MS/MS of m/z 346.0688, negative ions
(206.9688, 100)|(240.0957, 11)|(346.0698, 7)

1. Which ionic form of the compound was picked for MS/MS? [M-H]-
2. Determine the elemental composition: C15H19ClFNO3S
3. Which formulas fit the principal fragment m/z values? 206.9688 C7H5ClFO2S-
4. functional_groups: amide; sulfone; benzene ring; aryl fluoride; aryl chloride
5. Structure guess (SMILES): C1CCCCC(NC(=O)CS(=O)(=O)c2ccc(F)c(Cl)c2)C1
6. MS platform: Bruker timsTOF Pro 2
7. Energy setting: 20 eV
8. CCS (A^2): 180.3
